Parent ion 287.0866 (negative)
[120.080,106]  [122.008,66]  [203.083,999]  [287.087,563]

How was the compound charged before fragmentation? [M-H]-
What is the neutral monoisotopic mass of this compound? 288.0932
Formula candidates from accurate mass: C23H12 (-0.1 ppm), C15H16N2O2S (+2.2 ppm), C14H21ClO2S (-4.2 ppm), C8H16F3N4O2P (-8.4 ppm); 43 CHNOPSFCl formulas within 10 ppm
Empirical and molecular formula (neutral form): C15H16N2O2S
Proposed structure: Cc1cccc(C)c1NC(=O)CNC(=O)c1cccs1
Instrument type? Bruker timsTOF Pro 2
CE: stepped 20/40/60 eV
